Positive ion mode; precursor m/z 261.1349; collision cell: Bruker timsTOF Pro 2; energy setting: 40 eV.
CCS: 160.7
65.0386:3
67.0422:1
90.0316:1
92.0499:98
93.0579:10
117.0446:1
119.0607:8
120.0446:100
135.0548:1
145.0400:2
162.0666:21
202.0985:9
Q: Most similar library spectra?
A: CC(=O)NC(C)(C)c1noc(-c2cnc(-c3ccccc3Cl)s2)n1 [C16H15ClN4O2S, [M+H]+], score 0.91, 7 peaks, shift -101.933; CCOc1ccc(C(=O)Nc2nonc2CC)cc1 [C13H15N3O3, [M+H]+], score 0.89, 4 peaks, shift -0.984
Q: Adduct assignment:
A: [M+H]+
Q: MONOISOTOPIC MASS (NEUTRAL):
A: 260.1273
Q: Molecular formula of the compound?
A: C13H16N4O2
Q: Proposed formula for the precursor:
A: C13H17N4O2+
Q: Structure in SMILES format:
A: Cc1ccc(-c2nc(C(C)(C)NC(C)=O)no2)cn1
